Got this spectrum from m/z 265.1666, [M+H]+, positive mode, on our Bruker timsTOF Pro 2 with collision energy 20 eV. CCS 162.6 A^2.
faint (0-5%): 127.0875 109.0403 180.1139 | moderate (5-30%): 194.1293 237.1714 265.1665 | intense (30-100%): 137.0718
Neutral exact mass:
264.1586
Precursor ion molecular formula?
C13H21N4O2+
Neutral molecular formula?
C13H20N4O2
Hydrogen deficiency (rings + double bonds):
6
functional_groups:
amide, lactam, pyrazole
Canonical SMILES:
CCn1cc(C(=O)N2CCCNC(=O)C2C)c(C)n1
